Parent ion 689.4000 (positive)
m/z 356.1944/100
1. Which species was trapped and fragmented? [2M+Na]+
2. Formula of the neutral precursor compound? C18H27N3O3
3. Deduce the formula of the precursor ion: C36H54N6NaO6+
4. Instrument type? Bruker timsTOF Pro 2
5. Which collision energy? 20 eV
6. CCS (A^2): 247.8
